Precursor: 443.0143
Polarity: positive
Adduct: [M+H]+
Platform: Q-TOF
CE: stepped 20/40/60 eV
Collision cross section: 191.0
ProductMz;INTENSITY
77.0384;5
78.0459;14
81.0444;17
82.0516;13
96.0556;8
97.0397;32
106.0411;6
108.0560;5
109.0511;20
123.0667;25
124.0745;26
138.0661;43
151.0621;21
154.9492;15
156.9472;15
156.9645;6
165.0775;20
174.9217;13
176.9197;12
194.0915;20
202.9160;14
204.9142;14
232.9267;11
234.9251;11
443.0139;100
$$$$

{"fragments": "232.9267 C7H6BrO2S+; 202.9160 C6H4BrOS+; 174.9217 C5H4BrS+; 154.9492 C6H4Br+; 109.0511 C4H5N4+; 97.0397 C4H5N2O+; 81.0444 C4H5N2+; 78.0459 C6H6+", "formula": "C14H15BrN6O4S", "rdbe": "10", "smiles": "COc1ccc(Br)cc1S(=O)(=O)Nc1nnn(Cc2noc(C)n2)c1C"}
